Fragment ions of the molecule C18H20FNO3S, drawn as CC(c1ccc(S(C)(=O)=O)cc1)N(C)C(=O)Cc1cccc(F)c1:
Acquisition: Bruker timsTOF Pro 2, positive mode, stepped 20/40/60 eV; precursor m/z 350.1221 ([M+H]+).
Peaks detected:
large [above 30% of base peak]	109.045 [C7H6F+], 121.065, 168.082 [C9H11FNO+], 183.048 [C9H11O2S+]
medium [5-30%]	77.039 [C6H5+], 91.055 [C7H7+], 93.070 [C7H9+], 103.055 [C8H7+], 350.123 [C18H21FNO3S+]
small [below 5%]	83.029, 111.061 [C7H8F+]
Ion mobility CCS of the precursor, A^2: 189.0
